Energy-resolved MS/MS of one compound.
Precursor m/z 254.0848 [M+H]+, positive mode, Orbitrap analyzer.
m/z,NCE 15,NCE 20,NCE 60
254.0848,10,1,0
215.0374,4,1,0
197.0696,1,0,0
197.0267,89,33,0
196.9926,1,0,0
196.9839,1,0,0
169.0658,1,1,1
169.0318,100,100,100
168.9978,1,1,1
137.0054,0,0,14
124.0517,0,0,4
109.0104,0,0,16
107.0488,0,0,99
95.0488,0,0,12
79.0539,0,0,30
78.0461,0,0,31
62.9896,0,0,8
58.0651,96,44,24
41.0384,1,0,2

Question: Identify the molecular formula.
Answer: C12H15NO3S
Question: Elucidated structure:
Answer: CS(=O)(=O)c1ccccc1CC(=O)NC1CC1
